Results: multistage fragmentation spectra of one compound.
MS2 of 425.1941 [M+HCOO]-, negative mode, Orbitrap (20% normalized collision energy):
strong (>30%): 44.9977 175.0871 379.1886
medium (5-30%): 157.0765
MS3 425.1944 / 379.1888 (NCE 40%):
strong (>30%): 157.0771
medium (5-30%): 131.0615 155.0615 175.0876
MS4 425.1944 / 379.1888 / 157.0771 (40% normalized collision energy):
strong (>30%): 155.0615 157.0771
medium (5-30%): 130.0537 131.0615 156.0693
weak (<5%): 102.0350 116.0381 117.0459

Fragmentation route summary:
C21H25N6O4-, minus CH2O2 gives C20H23N6O2-, minus C10H14N4O2 gives C10H9N2-
Suggest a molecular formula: C20H24N6O2
What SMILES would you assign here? C1CCN(c2ccccc2NC(=O)NC2CCCN(c3ncccn3)C2)C1=O
